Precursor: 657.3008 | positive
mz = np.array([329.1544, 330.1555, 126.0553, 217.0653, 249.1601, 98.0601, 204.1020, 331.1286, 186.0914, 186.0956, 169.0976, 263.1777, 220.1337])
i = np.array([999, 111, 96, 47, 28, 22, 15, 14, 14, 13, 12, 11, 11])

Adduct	[2M+H]+
Formula	C15H24N2O4S
Smiles	O=C1CC(C(=O)N2CCS(=O)(=O)C3(CCCCC3)C2)CCN1
Instrument	Bruker timsTOF Pro 2
Collision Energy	stepped 20/40/60 eV
Ccs	241.7
